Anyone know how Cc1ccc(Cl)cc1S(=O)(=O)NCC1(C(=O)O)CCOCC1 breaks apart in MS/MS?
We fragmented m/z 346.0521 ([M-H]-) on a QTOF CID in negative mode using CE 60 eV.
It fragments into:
77.965:0.30, 78.973:0.18, 79.980:0.45, 104.050:0.04, 140.027:0.34, 141.011:0.10, 203.990:1.00
